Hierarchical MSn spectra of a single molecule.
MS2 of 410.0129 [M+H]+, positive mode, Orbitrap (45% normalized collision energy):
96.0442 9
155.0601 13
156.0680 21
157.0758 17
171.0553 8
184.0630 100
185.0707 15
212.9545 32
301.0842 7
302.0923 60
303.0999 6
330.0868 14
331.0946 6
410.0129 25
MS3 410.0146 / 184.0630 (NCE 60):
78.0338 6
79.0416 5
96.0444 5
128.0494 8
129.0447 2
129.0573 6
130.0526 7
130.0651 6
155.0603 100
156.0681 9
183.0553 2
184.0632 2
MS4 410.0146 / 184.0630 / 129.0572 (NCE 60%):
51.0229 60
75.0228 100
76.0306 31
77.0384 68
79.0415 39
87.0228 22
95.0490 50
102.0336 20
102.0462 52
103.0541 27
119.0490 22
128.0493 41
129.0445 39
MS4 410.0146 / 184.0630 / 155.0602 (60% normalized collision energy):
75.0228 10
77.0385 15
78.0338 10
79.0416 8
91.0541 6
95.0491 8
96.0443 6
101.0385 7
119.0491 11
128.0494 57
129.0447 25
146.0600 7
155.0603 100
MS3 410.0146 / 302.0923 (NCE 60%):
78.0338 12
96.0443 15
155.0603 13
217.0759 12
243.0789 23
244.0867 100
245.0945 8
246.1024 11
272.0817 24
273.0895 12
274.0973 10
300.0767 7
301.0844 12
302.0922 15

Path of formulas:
C19H13BrN3O3+, minus C8H5BrNO2 gives C11H8N2O+, minus C2HNO gives C9H7N+
C19H13BrN3O3+, minus C8H5BrNO2 gives C11H8N2O+, minus CHO gives C10H7N2+
C19H13BrN3O3+, minus CHBrO gives C18H12N3O2+
Chemical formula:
C19H12BrN3O3
Canonical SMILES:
Brc1cc2c(cc1C=Nc1c(-c3ccco3)nc3ccccn13)OCO2
